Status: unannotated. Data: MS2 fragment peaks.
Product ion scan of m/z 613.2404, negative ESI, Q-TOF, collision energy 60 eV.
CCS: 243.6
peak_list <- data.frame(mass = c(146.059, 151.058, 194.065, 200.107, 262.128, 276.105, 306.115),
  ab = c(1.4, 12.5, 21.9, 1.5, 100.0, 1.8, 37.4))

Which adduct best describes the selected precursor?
[2M-H]-
Empirical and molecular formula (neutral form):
C16H21NO3S
Compound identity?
1-{4-[(ethylsulfanyl)methyl]benzoyl}-3-methylpyrrolidine-3-carboxylic acid
Resolved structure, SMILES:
CCSCc1ccc(C(=O)N2CCC(C)(C(=O)O)C2)cc1
